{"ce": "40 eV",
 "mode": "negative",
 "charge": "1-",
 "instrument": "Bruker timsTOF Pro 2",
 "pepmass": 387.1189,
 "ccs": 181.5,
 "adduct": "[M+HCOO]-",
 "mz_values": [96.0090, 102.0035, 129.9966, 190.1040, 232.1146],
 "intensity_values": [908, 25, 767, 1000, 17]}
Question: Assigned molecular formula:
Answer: C16H20F2N2O2S
Question: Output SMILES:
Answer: NC(=O)CSCC(=O)NCC1(c2c(F)cccc2F)CCCC1
